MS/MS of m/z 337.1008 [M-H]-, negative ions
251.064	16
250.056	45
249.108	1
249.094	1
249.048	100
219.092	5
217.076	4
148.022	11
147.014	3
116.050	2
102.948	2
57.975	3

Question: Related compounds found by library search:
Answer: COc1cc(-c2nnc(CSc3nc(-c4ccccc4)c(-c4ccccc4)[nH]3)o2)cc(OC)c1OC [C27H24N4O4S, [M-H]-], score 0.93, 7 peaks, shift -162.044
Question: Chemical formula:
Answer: C19H18N2O2S
Question: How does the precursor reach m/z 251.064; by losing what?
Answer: C4H6O2
Question: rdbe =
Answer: 12
Question: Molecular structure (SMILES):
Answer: CCC(Sc1nc(-c2ccccc2)c(-c2ccccc2)[nH]1)C(=O)O
Question: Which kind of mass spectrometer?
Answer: Orbitrap ID-X
Question: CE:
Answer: NCE 60
